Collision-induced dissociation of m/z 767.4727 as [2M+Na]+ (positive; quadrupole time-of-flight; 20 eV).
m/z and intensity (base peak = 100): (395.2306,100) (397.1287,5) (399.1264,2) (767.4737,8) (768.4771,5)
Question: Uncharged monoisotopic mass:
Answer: 372.2413
Question: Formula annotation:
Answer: C22H32N2O3
Question: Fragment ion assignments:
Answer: 395.2306 C22H32N2NaO3+
